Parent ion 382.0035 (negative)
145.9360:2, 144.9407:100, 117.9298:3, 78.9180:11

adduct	[M-H]-
neutral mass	383.0117
formula	C14H14BrN3O5
precursor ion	C14H13BrN3O5-
fragments	144.9407 C3H2BrN2-, 78.9180 Br-
groups	carboxylic acid; amide; morpholine; furan; pyrazole; aryl bromide
smiles	O=C(O)C1CN(C(=O)c2ccc(Cn3cc(Br)cn3)o2)CCO1
instrument	Bruker timsTOF Pro 2
collision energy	60 eV
ccs	185.6
